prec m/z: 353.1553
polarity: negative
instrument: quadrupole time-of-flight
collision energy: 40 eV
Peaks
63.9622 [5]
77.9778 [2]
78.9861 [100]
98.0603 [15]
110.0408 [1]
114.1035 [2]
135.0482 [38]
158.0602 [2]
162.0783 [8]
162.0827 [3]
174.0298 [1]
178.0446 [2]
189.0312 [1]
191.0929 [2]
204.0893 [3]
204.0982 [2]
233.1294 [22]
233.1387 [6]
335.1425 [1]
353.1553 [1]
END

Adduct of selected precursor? [M-H]-. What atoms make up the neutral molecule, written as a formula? C17H26N2O4S. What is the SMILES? COc1ccccc1N1CCC(NC(=O)CS(=O)(=O)C(C)(C)C)C1.
